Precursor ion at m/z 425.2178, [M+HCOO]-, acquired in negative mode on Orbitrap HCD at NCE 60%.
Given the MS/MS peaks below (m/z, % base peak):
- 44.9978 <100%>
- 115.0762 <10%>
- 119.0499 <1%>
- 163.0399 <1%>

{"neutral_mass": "380.2199", "precursor_ion": "C22H33O8-", "fragments": "115.0762 C6H11O2-, 44.9978 CHO2-", "formula": "C21H32O6", "rdbe": "6", "class": "Organoheterocyclic compounds > Naphthofurans", "groups": "ester, lactone, alcohol", "smiles": "CCCCCC(=O)OC1C=C2C(=O)OCC2(O)C2(C)CCC(O)C(C)(C)C12"}
